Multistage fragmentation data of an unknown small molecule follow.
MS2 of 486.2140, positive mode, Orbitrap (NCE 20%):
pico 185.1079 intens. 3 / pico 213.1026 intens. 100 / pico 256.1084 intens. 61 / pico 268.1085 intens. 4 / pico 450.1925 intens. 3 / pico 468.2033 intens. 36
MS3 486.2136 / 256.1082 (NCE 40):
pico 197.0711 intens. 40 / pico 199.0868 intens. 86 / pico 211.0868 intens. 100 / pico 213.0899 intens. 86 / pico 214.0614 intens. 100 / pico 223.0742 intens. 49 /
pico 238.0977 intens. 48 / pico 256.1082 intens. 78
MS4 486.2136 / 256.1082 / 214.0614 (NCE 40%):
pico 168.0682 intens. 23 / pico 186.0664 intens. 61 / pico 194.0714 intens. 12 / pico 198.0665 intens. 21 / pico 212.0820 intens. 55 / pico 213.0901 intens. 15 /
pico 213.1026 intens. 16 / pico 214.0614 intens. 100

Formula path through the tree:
C27H28N5O4+, minus C13H14N2O2 gives C14H14N3O2+, minus C3H6 gives C11H8N3O2+
ADDUCT: [M+H-H2O]+
FORMULA: C27H29N5O5
CLASS: Benzodiazines
NP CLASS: Alkaloids > Anthranilic acid alkaloids
NAME: Scequinadoline I
SMILES: CC(C)C1(O)NC(=O)C(CC2(O)c3ccccc3N3C(=O)C(C)(C)NC32)n2c1nc1ccccc1c2=O
